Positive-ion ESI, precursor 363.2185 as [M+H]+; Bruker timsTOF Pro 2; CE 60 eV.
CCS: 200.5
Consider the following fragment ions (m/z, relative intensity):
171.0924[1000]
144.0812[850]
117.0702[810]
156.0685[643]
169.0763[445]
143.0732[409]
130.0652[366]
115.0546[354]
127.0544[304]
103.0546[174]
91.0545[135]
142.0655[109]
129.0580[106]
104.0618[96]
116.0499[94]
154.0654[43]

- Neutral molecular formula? C22H26N4O
- Which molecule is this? {1-[4-(1H-imidazol-1-yl)phenyl]ethyl}({[3-(morpholin-4-yl)phenyl]methyl})amine
- In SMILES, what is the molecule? CC(NCc1cccc(N2CCOCC2)c1)c1ccc(-n2ccnc2)cc1
